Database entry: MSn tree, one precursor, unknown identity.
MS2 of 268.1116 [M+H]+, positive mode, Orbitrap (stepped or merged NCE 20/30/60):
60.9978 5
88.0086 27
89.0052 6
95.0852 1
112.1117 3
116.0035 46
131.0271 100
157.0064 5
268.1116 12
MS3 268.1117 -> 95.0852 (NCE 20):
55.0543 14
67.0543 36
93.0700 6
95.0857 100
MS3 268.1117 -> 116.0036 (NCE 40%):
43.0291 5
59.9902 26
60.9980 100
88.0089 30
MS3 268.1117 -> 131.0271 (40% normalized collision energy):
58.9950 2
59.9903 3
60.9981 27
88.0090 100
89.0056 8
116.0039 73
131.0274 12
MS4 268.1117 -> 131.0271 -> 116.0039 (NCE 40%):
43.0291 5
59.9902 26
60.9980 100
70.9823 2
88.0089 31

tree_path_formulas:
C12H18N3O2S+ -(C5H7N3O2S)-> C7H11+
C12H18N3O2S+ -(C9H14NO)-> C3H4N2OS+
C12H18N3O2S+ -(C8H11NO)-> C4H7N2OS+ -(CH3)-> C3H4N2OS+
1. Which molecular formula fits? C12H17N3O2S
2. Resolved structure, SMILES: COc1cnc(NC(=O)NCC2CC=CCC2)s1
3. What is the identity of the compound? 1-[(cyclohex-3-en-1-yl)methyl]-3-(5-methoxy-1,3-thiazol-2-yl)urea
